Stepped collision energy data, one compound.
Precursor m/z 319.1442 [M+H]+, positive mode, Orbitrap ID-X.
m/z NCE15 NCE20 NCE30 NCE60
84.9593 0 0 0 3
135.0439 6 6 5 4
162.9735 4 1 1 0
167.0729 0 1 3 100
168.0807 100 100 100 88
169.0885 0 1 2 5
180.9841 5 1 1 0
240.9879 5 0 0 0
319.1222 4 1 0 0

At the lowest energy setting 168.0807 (C12H10N+) is the base peak; at the highest, 167.0729 (C12H9N+) is.
{"fragments": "168.0807 C12H10N+, 167.0729 C12H9N+", "formula": "C20H18N2O2", "smiles": "COc1ccc(C(=O)NN(c2ccccc2)c2ccccc2)cc1"}
